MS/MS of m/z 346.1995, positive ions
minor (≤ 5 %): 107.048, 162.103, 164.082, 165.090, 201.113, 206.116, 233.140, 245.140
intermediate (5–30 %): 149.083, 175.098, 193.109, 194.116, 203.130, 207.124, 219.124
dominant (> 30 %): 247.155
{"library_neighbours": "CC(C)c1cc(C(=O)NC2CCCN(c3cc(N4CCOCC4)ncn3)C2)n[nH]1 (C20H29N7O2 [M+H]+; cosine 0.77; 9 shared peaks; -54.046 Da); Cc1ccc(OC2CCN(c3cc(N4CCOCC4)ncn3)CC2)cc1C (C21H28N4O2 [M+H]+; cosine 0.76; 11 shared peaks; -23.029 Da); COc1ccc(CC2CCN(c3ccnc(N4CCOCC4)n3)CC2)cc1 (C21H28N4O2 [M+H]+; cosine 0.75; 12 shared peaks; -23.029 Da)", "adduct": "[M+H]+", "formula": "C16H23N7O2", "groups": "alcohol, piperidine, morpholine, pyrimidine", "smiles": "OCc1cn(C2CCCN(c3ccnc(N4CCOCC4)n3)C2)nn1", "instrument": "Bruker timsTOF Pro 2", "collision_energy": "40 eV", "ccs": "175.8"}
